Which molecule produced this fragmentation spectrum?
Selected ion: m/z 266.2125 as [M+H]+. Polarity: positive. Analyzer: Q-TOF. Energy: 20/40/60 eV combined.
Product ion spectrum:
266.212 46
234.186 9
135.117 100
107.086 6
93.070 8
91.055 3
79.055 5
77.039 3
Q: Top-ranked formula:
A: C16H27NO2
Q: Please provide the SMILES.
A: CCC(COC)NC(=O)C12CC3CC(CC(C3)C1)C2
